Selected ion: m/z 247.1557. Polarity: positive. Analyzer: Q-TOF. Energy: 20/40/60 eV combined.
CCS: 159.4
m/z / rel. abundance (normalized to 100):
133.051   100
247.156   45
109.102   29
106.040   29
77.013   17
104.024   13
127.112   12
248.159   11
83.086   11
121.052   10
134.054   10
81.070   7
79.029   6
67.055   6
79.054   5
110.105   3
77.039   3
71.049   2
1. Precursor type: [M+H]+
2. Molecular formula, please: C13H18N4O
3. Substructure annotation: aniline nitrogen; nitrile
4. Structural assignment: CC(C)C1OCCC1CNc1cnc(C#N)cn1
